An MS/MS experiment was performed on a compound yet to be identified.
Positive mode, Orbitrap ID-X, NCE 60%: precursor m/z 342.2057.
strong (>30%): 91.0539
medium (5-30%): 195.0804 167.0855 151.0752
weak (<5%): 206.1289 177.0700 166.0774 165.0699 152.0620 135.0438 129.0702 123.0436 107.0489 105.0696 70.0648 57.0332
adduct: [M+H]+
neutral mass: 341.1991
precursor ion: C21H28NO3+
diagnostic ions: 91.0539 = benzyl/tropylium
formula: C21H27NO3
rdbe: 9
smiles: CCOc1cccc(CNCC2CCCO2)c1OCc1ccccc1
